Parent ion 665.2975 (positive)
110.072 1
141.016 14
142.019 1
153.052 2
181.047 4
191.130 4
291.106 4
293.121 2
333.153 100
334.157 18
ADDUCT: [2M+H]+
FORMULA: C17H18F2N4O
PRECURSOR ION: C34H37F4N8O2+
GROUPS: amide, benzene ring, piperidine, aryl fluoride
SMILES: O=C(c1cc(F)cc(F)c1)N1CCC(c2nncn2C2CC2)CC1
INSTRUMENT: Bruker timsTOF Pro 2
COLLISION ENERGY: 60 eV
CCS: 246.9
